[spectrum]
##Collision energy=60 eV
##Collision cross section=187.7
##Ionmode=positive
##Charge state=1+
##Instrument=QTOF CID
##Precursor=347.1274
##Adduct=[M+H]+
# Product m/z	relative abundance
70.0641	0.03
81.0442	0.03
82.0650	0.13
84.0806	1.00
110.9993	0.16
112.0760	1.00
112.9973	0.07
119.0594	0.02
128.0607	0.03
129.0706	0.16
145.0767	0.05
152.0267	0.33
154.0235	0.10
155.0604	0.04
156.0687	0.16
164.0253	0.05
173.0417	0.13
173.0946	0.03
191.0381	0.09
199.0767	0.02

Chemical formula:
C17H19ClN4O2
Suggested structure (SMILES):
Cc1c(NC(=O)C2CCCC(=O)N2C)cnn1-c1ccc(Cl)cc1
